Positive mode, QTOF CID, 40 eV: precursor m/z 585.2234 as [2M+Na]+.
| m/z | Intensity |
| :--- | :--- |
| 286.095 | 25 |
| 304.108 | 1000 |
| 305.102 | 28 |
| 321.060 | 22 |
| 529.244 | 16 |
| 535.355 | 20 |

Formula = C13H16FN3O3
